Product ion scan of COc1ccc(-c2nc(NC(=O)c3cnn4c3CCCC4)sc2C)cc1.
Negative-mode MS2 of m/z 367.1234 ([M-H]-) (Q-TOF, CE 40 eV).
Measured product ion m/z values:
121.0772 (68, C7H9N2-), 147.0565 (24, C8H7N2O-), 189.0781 (999), 192.0474 (30, C10H10NOS-), 219.0599 (106, C11H11N2OS-), 352.0998 (100, C18H16N4O2S-), 367.1182 (21)
Ion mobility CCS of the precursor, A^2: 200.8
